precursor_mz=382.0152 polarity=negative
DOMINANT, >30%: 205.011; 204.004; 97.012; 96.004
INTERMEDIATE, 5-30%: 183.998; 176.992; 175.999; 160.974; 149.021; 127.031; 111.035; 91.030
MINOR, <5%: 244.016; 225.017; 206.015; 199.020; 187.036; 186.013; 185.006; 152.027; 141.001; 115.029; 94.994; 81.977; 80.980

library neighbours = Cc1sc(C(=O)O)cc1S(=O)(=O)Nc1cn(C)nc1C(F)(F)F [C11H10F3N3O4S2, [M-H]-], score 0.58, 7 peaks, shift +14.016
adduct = [M-H]-
formula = C12H12F3N3O4S2
fragments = 160.974 C5H5O2S2-; 141.001 C6H5O2S-; 97.012 C5H5S-; 91.030 C5H3N2-
smiles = CCn1ncc(NS(=O)(=O)c2cc(C(=O)O)sc2C)c1C(F)(F)F
instrument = Bruker timsTOF Pro 2
collision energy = 60 eV
ccs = 174.3
